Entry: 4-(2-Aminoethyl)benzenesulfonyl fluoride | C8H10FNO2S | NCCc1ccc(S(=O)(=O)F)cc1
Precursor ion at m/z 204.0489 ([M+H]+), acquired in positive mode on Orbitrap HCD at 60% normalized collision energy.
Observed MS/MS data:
77.0384 2 C6H5+
78.0462 22 C6H6+
91.0541 3 C7H7+
95.0490 7
103.0541 22 C8H7+
104.0619 100 C8H8+
